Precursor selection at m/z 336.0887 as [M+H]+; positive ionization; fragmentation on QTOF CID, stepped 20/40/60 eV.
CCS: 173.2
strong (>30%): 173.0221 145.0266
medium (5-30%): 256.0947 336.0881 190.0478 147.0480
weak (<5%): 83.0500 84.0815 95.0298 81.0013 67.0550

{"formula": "C14H16F3NO3S", "groups": "amide, benzene ring, trifluoromethyl", "smiles": "CS(=O)(=O)CC1(CNC(=O)c2ccc(C(F)(F)F)cc2)CC1"}
